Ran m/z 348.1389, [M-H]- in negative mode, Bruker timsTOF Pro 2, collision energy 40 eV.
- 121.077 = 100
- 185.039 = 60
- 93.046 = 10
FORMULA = C17H23N3O3S
SMILES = CC(C)(C)c1cccc(NS(=O)(=O)c2cnn(C3CCC3)c2)c1O
